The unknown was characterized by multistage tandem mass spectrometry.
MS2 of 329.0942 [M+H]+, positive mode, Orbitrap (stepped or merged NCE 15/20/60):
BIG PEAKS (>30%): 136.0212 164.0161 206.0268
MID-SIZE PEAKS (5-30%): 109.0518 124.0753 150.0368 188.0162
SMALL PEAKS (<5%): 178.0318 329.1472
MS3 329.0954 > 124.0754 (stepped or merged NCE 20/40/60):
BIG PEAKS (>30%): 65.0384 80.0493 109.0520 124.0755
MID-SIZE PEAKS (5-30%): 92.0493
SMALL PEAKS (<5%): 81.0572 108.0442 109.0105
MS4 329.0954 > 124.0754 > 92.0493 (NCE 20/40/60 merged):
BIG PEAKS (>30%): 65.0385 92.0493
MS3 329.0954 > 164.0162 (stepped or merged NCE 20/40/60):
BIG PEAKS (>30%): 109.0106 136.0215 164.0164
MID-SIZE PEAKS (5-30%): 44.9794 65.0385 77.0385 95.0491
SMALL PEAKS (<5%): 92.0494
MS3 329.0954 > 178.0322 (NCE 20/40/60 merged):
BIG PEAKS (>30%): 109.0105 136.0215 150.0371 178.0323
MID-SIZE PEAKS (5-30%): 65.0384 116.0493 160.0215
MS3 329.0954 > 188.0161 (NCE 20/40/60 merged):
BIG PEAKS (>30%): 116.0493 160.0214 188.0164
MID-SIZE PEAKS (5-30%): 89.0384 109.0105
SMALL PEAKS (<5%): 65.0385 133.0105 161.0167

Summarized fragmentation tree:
C17H17N2O3S+ -(C10H7NO2S)-> C7H10NO+ -(CH4O)-> C6H6N+
C17H17N2O3S+ -(C9H11NO2)-> C8H6NOS+
C17H17N2O3S+ -(C8H9NO2)-> C9H8NOS+
C17H17N2O3S+ -(C7H11NO2)-> C10H6NOS+
Deduce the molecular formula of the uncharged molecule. C17H16N2O3S
Give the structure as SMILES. COc1ccccc1NC(=O)CC1Sc2ccccc2NC1=O
Structure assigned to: N-(2-methoxyphenyl)-2-(3-oxo-3,4-dihydro-2H-1,4-benzothiazin-2-yl)acetamide
